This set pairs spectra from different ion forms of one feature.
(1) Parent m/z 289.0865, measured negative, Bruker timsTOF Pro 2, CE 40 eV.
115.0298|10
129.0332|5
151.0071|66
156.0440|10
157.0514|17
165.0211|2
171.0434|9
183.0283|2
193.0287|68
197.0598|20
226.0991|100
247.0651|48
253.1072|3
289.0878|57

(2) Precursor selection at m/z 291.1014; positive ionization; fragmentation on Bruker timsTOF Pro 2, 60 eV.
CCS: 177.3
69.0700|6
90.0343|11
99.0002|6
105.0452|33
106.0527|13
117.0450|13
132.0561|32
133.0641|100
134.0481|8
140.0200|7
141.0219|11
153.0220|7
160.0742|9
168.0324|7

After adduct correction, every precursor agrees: 290.0938 from 289.0865 as [M-H]-, 290.0941 from 291.1014 as [M+H]+.
FORMULA	C14H15ClN4O
FRAGMENTS	from the [M+H]+ precursor, 160.0742 C10H10NO+, 90.0343 C6H4N+, 69.0700 C5H9+
SMILES	O=C(Nc1ccc(-n2cncn2)c(Cl)c1)C1CCCC1
NAME	N-[3-chloro-4-(1H-1,2,4-triazol-1-yl)phenyl]cyclopentanecarboxamide
